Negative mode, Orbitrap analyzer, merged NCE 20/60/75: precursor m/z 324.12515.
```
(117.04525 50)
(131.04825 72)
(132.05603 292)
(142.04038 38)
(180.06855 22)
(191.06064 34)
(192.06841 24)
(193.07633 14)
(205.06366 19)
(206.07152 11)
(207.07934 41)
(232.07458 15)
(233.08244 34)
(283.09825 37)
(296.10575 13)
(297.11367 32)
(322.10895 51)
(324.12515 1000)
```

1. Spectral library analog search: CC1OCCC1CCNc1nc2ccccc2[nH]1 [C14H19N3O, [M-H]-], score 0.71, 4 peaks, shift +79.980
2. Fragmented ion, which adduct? [M-H]-
3. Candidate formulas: C14H22F3NO2S (+0.3 ppm), C20H15N5 (-1.0 ppm), C9H20FN7O3S (-2.5 ppm), C9H17F6N5O (-4.0 ppm), C11H24ClN5O2S (-4.6 ppm); 20 CHNOPSFCl formulas within 5 ppm
4. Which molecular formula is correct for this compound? C20H15N5
5. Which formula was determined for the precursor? C20H14N5-
6. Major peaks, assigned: 207.07934 C13H9N3-; 191.06064 C13H7N2-; 132.05603 C7H6N3-; 131.04825 C7H5N3-; 117.04525 C7H5N2-
7. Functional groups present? aniline nitrogen, benzene ring, imidazole
8. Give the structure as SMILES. c12ccccc1[nH]c(-c1cccc(Nc3nc4ccccc4[nH]3)c1)n2
